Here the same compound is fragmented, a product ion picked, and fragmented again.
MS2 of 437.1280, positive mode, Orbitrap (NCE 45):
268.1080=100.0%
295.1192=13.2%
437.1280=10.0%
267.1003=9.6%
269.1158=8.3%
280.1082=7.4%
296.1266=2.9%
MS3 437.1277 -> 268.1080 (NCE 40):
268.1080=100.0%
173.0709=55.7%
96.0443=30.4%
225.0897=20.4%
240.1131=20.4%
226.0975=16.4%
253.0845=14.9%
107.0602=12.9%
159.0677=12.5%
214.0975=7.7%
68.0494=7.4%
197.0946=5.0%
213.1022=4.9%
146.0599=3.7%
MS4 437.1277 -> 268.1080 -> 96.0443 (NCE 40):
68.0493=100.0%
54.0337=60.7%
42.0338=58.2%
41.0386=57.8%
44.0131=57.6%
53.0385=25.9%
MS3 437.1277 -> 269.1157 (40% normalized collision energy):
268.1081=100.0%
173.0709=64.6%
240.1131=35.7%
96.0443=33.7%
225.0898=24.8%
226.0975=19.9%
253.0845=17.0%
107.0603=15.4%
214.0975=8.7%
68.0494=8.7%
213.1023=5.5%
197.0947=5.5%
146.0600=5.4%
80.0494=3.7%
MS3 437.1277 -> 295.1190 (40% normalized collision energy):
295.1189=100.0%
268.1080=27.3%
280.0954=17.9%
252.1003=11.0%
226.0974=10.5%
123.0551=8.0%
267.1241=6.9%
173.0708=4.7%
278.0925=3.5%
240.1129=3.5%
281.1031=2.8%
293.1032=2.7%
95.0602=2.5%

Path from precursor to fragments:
C22H21N4O4S+ -(C7H7NO2S)-> C15H14N3O2+
C22H21N4O4S+ -(C7H6NO2S)-> C15H15N3O2+
C22H21N4O4S+ -(C6H6O2S)-> C16H15N4O2+
ADDUCT: [M+H]+
FORMULA: C22H20N4O4S
SMILES: COc1ccc(-c2cc3nc4c(c(=O)n3[nH]2)CN(S(=O)(=O)c2ccccc2)CC4)cc1
